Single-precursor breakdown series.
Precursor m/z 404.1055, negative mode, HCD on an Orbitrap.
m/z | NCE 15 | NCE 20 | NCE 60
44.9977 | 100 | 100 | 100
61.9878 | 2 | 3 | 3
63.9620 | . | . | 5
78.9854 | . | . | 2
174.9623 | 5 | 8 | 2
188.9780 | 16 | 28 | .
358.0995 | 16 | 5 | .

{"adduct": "[M+HCOO]-", "fragments": "358.0995 C15H21ClN3O3S-; 188.9780 C7H6ClO2S-", "formula": "C15H22ClN3O3S", "smiles": "CCN1CCN(C(=O)NCCS(=O)(=O)c2ccc(Cl)cc2)CC1"}
